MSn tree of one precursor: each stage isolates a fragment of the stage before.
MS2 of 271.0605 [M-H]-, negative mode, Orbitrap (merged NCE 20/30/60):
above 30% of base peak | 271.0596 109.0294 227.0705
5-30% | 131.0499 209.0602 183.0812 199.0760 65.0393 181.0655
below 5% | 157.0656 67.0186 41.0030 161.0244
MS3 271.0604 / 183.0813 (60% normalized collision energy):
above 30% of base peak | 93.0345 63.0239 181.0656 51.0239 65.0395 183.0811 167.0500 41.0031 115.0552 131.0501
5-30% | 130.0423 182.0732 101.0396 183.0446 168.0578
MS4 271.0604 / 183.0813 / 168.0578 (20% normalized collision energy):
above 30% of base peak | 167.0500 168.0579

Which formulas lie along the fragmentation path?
C15H11O5-, minus C2O4 gives C13H11O-, minus CH3 gives C12H8O-
What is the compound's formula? C15H12O5
2D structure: Cc1cc(O)c2c(c1)C(=O)OC2c1c(O)cccc1O
